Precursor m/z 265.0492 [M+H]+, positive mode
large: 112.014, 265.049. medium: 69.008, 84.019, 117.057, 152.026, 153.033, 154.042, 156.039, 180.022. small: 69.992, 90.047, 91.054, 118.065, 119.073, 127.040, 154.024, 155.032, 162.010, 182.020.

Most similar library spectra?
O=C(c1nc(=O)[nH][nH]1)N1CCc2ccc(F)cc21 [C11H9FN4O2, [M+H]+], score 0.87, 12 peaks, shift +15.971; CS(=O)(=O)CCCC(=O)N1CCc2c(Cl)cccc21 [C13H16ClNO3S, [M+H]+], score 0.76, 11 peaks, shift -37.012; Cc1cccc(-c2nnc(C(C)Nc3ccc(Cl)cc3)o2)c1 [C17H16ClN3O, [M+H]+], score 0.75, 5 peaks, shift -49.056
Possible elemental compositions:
C11H9ClN4O2 (+2.0 ppm), C6H14F2N2O3S2 (+2.0 ppm), C10H9N4O3P (+2.6 ppm), C9H14ClN2O3P (-4.3 ppm), C5H9F4N4O2P (+7.6 ppm); 43 CHNOPSFCl formulas within 10 ppm
Q: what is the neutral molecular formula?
C11H9ClN4O2
Assign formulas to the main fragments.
180.022 C9H7ClNO+; 154.042 C8H9ClN+; 152.026 C8H7ClN+; 118.065 C8H8N+; 117.057 C8H7N+; 112.014 C3H2N3O2+; 84.019 C2H2N3O+; 69.008 C2HN2O+
Substructures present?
amide; benzene ring; aryl chloride
Best-matching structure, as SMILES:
O=C(c1nc(=O)[nH][nH]1)N1CCc2c(Cl)cccc21
Instrument:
Bruker timsTOF Pro 2
CE:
20/40/60 eV combined
Collision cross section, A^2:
153.3
